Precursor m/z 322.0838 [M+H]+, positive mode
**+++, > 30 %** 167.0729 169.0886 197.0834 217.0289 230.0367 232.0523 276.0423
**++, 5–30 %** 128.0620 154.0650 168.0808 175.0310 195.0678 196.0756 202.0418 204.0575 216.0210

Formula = C16H16ClNO4
Fragments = 276.0423 C14H11ClNO3+; 232.0523 C13H11ClNO+; 167.0729 C12H9N+
Neutral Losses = C2H6O (ethanol) to 276.0423
Smiles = CCOC(=O)c1cc(-c2cc(Cl)ccc2C(=O)O)n(C)c1C
Name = 4-Chloro-2-(4-(ethoxycarbonyl)-1,5-dimethyl-1H-pyrrol-2-yl)benzoic acid
Instrument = Orbitrap ID-X
Collision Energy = 60% (normalized)
